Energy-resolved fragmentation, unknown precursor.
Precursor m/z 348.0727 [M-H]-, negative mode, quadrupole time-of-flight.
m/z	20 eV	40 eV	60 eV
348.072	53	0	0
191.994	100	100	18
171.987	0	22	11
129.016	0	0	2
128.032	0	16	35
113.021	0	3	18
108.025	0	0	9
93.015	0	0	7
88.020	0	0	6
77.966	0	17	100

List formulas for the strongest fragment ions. 171.987 C6H3FNO2S-; 113.021 C6H3F2-; 77.966 NO2S-. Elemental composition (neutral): C14H17F2NO5S. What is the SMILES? O=C(O)C(CNS(=O)(=O)c1cccc(F)c1F)C1CCOCC1.
